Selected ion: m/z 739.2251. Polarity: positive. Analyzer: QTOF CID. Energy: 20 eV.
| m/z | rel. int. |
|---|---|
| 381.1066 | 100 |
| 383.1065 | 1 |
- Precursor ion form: [2M+Na]+
- Give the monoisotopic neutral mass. 358.1174
- Empirical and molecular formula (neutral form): C13H21F3N2O4S
